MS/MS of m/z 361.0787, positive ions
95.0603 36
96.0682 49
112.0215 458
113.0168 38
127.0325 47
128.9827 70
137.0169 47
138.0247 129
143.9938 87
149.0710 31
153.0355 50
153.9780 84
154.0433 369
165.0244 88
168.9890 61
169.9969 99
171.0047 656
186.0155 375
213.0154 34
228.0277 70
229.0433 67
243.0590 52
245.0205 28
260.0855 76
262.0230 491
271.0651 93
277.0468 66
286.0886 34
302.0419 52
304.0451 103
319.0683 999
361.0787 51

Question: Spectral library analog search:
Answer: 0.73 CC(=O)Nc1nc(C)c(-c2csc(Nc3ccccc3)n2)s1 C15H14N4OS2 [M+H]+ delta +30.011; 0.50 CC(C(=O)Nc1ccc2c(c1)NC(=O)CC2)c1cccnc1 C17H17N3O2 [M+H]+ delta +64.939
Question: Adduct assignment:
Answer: [M+H]+
Question: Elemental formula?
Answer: C16H16N4O2S2
Question: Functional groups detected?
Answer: amide; methoxy; aniline nitrogen; benzene ring; thiazole
Question: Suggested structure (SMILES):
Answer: COc1ccccc1Nc1nc(-c2sc(NC(C)=O)nc2C)cs1
Question: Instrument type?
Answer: Orbitrap ID-X
Question: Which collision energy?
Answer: NCE 45%
